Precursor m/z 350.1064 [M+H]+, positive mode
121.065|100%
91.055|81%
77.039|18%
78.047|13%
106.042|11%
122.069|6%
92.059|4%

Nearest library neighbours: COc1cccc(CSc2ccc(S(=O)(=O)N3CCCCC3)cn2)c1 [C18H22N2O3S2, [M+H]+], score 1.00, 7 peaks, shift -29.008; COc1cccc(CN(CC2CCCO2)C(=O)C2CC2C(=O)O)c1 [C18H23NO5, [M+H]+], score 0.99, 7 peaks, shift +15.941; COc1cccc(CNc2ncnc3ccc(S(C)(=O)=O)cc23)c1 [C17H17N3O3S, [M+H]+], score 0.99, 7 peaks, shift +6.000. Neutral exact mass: 349.0984. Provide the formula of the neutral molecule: C17H19NO5S. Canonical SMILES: COc1cccc(CN(C)S(=O)(=O)c2ccc3c(c2)OCCO3)c1. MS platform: Bruker timsTOF Pro 2. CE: 60 eV. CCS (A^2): 178.1.
